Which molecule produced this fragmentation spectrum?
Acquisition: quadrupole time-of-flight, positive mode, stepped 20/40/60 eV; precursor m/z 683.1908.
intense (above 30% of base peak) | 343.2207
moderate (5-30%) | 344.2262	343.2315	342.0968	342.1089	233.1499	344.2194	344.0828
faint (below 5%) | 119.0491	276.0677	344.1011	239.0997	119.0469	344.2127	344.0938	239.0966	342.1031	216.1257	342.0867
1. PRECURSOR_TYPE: [2M+H]+
2. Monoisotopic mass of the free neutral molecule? 341.0931
3. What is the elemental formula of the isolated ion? C36H33Cl2N6O4+
4. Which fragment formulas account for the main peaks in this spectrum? 119.0491 C8H7O+
5. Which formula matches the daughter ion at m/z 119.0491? C8H7O+
6. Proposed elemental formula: C18H16ClN3O2
7. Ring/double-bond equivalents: 12
8. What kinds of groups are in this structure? amide, methoxy, benzene ring, imidazole, aryl chloride
9. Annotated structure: Clc1ccc(OC)cc1NC(=O)c1ccc(Cn2ccnc2)cc1
